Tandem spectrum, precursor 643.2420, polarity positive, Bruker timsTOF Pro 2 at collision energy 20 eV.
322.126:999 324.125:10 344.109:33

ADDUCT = [2M+H]+
FORMULA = C17H17F2NO3
PRECURSOR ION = C34H35F4N2O6+
